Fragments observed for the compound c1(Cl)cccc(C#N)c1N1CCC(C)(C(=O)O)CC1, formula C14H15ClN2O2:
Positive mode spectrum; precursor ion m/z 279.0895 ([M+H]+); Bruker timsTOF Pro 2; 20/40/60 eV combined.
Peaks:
233.0847 ... 1.000,
279.0903 ... 0.578,
165.0221 ... 0.413,
216.0579 ... 0.240,
181.0888 ... 0.227,
261.0797 ... 0.214,
163.0064 ... 0.175,
140.0268 ... 0.120,
201.0345 ... 0.076,
180.0814 ... 0.075,
138.0109 ... 0.068,
191.0381 ... 0.058,
102.0342 ... 0.043,
204.0582 ... 0.033,
127.0297 ... 0.026,
135.9955 ... 0.025
